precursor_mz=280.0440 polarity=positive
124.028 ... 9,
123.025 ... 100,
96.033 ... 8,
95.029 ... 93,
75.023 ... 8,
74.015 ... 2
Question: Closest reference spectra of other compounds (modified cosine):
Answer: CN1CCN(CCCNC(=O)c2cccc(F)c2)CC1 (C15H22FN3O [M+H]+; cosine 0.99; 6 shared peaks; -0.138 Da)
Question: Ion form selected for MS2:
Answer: [M+H]+
Question: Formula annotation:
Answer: C13H10FNO3S
Question: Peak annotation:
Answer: 123.025 C7H4FO+, 95.029 C6H4F+, 75.023 C6H3+
Question: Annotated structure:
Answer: COC(=O)c1csc(NC(=O)c2cccc(F)c2)c1
Question: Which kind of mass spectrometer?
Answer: Bruker timsTOF Pro 2
Question: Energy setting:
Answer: 40 eV
Question: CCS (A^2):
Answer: 163.4
